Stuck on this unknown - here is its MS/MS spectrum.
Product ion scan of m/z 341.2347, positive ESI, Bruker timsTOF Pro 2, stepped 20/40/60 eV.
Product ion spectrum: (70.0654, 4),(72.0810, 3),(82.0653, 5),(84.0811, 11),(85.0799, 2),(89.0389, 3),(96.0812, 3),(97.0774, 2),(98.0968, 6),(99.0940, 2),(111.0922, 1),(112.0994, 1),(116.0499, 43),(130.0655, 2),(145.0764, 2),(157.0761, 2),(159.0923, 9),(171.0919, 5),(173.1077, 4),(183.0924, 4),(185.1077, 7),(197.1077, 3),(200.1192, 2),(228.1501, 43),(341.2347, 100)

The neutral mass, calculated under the [M+H]+ assumption, is 341.2347 - 1.0073 = 340.2274 Da.
20 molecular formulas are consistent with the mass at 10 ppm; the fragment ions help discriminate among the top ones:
C20H28N4O +3.3 ppm, 97%
C10H26F2N10O +4.4 ppm, 60%
C13H25FN10 +7.8 ppm, 83%
The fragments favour C20H28N4O (+3.3 ppm; RDBE 9).
Going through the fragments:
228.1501 C14H18N3+, loss of C6H11NO
185.1077 C12H13N2+, loss of C8H16N2O
183.0924 C12H11N2+, loss of C8H18N2O
171.0919 C11H11N2+, loss of C9H18N2O
159.0923 C10H11N2+, loss of C10H18N2O
116.0499 C8H6N+, loss of C12H23N3O
98.0968 C6H12N+, loss of C14H17N3O
84.0811 C5H10N+, loss of C15H19N3O; tetrahydropyridinium (piperidine type)
82.0653 C5H8N+, loss of C15H21N3O
Fragment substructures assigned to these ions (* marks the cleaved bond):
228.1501 *CN1CCCN(Cc2ccc(C#N)cc2)CC1
116.0499 *Cc1ccc(C#N)cc1
84.0811 *N1CCCCC1
82.0653 *N1CCCCC1
Match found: C20H28N4O / C1CN(CC(=O)N2CCCCC2)CCN(Cc2ccc(C#N)cc2)C1
